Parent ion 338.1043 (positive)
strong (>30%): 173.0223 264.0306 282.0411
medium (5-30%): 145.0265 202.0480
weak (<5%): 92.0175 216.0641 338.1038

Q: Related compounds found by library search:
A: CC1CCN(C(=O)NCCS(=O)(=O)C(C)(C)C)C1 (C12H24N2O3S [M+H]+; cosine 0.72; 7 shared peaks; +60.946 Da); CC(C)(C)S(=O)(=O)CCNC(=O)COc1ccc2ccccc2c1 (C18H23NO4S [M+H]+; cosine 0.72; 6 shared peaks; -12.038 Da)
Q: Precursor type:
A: [M+H]+
Q: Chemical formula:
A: C14H18F3NO3S
Q: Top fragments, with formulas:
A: 282.0411 C10H11F3NO3S+, 264.0306 C10H9F3NO2S+, 202.0480 C9H7F3NO+, 145.0265 C7H4F3+, 92.0175 C2H6NOS+
Q: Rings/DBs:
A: 5
Q: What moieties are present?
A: amide; sulfone; benzene ring; trifluoromethyl
Q: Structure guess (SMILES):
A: CC(C)(C)S(=O)(=O)CCNC(=O)c1cccc(C(F)(F)F)c1
Q: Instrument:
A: Bruker timsTOF Pro 2
Q: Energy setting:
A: 20/40/60 eV combined
Q: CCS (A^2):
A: 175.2
